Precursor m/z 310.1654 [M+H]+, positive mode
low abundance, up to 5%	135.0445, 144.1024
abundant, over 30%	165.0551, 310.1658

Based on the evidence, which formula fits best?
C16H23NO5
Suggested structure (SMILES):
COCC1CN(Cc2cc(C(=O)O)ccc2OC)CC(C)O1
Name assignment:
4-methoxy-3-{[2-(methoxymethyl)-6-methylmorpholin-4-yl]methyl}benzoic acid
Instrument:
Bruker timsTOF Pro 2
Which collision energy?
20 eV
CCS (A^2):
173.1
